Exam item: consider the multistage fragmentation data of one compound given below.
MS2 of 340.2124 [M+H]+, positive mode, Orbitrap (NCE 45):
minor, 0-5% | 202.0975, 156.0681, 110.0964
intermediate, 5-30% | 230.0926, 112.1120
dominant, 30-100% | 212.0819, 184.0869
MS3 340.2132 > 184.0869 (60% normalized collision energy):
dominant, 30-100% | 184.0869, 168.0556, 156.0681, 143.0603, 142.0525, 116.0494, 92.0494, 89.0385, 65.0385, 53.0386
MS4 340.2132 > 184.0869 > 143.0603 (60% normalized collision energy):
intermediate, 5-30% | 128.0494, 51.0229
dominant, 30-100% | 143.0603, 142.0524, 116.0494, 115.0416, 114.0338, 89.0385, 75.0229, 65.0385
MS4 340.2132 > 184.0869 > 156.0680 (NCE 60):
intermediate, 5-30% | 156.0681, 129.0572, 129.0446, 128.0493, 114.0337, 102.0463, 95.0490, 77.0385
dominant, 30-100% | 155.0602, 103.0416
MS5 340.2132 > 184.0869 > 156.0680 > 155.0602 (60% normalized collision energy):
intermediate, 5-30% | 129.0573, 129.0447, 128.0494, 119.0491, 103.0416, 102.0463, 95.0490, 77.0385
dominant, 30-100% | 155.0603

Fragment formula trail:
C19H26N5O+ -(C8H16N2O)-> C11H10N3+ -(C2H3N)-> C9H7N2+
C19H26N5O+ -(C8H16N2O)-> C11H10N3+ -(CH2N)-> C10H8N2+ -(H)-> C10H7N2+
FORMULA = C19H25N5O
NAME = N-[(4-methylpiperidin-4-yl)methyl]-3-[(6-methylpyridazin-3-yl)amino]benzamide
SMILES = Cc1ccc(Nc2cccc(C(=O)NCC3(C)CCNCC3)c2)nn1
